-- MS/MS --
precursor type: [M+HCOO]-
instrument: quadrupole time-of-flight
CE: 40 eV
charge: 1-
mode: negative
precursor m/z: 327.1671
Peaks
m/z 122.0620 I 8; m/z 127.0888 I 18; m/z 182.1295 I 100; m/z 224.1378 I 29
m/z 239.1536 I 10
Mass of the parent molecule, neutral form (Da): 282.1692
What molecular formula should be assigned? C13H22N4O3
Give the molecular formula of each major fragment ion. 239.1536 C11H19N4O2-, 182.1295 C9H16N3O-, 127.0888 C6H11N2O-
Lost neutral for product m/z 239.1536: C3H4O3
Compound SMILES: CNC(=O)NC1CN(C(=O)C2CCCN(C(C)=O)C2)C1
Identified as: 1-[1-(1-acetylpiperidine-3-carbonyl)azetidin-3-yl]-3-methylurea
